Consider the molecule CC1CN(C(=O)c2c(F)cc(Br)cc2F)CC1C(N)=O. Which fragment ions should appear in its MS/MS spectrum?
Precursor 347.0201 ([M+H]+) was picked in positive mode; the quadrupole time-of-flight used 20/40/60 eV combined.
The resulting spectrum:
high, above 30% of base peak	218.926 [C7H2BrF2O+]
mid, 5-30%	140.008 [C7H2F2O+]	190.931 [C6H2BrF2+]	329.994 [C13H11BrF2NO2+]	347.022 [C13H14BrF2N2O2+]
low, below 5%	112.013 [C6H2F2+]	138.055 [C7H8NO2+]	302.000 [C12H11BrF2NO+]
